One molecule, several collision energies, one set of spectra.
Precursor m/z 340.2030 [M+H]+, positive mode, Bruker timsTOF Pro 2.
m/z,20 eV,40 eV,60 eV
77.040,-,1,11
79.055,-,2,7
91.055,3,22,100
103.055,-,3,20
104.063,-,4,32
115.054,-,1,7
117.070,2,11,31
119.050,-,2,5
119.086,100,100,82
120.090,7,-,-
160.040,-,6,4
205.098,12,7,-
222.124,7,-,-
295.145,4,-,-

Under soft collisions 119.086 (C9H11+) leads; under hard collisions 91.055 (C7H7+) leads.
1. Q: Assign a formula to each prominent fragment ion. 205.098 C11H13N2O2+; 119.086 C9H11+; 117.070 C9H9+; 104.063 C8H8+; 103.055 C8H7+; 91.055 C7H7+; 77.040 C6H5+
2. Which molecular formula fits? C20H25N3O2
3. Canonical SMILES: CCNC(=O)c1cccc(CNC(=O)NCc2ccc(CC)cc2)c1
